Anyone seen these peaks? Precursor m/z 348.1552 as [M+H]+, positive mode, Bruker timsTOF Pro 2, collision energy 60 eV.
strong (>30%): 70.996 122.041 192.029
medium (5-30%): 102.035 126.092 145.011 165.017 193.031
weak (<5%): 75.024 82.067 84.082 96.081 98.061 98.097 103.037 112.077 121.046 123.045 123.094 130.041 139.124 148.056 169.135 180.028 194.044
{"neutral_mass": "347.1468", "precursor_ion": "C18H23FN3OS+", "diagnostic_ions": "84.082 = tetrahydropyridinium (piperidine type)", "formula": "C18H22FN3OS", "smiles": "c1ccc(F)c(-c2nc(CN3CCCC(C(=O)NCC)C3)cs2)c1", "name": "N-ethyl-1-{[2-(2-fluorophenyl)-1,3-thiazol-4-yl]methyl}piperidine-3-carboxamide"}
